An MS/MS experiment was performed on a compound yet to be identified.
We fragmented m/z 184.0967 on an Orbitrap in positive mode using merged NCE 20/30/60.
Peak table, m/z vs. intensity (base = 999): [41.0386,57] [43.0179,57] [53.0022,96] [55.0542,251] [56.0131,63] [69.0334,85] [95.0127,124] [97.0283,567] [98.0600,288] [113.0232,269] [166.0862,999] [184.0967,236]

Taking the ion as [M+H]+, the neutral mass is 184.0967 - 1.0073 = 183.0894 Da.
3 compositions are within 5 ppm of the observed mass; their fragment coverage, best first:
C9H13NO3 -0.7 ppm, 100%
C7H15F2NS +0.5 ppm, 20%
C4H14ClN5O +4.0 ppm, 0%
m/z 166.0862: C9H12NO2+ (C9H13NO3); unassigned (C7H15F2NS).
Of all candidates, C9H13NO3 explains the product ions best (-0.7 ppm, RDBE 4).
Proposed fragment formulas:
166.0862 C9H12NO2+, loss of water (H2O)
113.0232 C5H5O3+, loss of pyrrolidine (C4H9N)
98.0600 C5H8NO+, loss of C4H6O2
97.0283 C5H5O2+, loss of C4H9NO
55.0542 C4H7+, loss of C5H7NO3
Explained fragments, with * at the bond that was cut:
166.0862 *C(=O)C1(C(=O)N2CCCC2)CC1
113.0232 *C(=O)C1(C(=O)O)CC1
98.0600 *C(=O)N1CCCC1
97.0283 *C(=O)C1(C(*)=O)CC1
Formula C9H13NO3 - structure C1CCCN1C(=O)C1(C(=O)O)CC1.
